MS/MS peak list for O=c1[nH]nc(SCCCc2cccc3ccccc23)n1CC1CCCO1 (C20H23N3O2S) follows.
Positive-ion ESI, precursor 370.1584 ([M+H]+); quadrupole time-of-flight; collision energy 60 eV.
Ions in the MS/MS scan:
- > 30 %: 141.071 [C11H9+]
- 5–30 %: 115.055 / 118.008 [C2H4N3OS+] / 128.063 [C10H8+] / 165.071
- ≤ 5 %: 129.070 [C10H9+] / 153.071 [C12H9+] / 154.079 [C12H10+] / 155.087 [C12H11+] / 166.078 / 167.086 [C13H11+]
Ion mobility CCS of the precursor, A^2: 178.8
